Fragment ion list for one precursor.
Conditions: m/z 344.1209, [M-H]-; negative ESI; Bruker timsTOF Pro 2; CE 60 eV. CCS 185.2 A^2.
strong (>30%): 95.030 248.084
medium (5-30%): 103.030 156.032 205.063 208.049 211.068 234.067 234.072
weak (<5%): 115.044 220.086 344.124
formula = C21H16FN3O
smiles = Cc1cccn2c(NC(=O)c3ccc(F)cc3)c(-c3ccccc3)nc12
name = 4-fluoro-N-{8-methyl-2-phenylimidazo[1,2-a]pyridin-3-yl}benzamide
